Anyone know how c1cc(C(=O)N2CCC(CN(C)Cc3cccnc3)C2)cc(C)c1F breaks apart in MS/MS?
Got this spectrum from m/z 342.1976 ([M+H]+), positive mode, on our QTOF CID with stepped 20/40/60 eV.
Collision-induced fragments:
83.030	8
92.050	19
94.066	36	C6H8N+
109.045	52	C7H6F+
135.092	9
137.041	100	C8H6FO+
206.099	4	C12H13FNO+
218.098	7	C13H13FNO+
249.141	15	C14H18FN2O+
342.198	88	C20H25FN3O+
CCS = 179.9
